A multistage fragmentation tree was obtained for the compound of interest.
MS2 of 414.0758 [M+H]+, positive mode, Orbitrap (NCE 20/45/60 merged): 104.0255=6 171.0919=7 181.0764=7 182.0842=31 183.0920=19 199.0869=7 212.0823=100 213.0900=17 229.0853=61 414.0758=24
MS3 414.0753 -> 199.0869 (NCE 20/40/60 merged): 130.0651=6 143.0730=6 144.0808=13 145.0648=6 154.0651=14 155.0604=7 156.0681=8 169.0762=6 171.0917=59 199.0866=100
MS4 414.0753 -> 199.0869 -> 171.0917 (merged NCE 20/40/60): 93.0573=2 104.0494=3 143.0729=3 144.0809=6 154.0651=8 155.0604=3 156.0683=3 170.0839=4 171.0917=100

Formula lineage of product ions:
C19H16N3O6S+ -(C7H5NO5S)-> C12H11N2O+ -(CO)-> C11H11N2+
{"formula": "C19H15N3O6S", "smiles": "Cc1cc([N+](=O)[O-])c(NS(=O)(=O)c2cccc(C(=O)O)c2)cc1-c1cccnc1", "name": "Alofanib"}
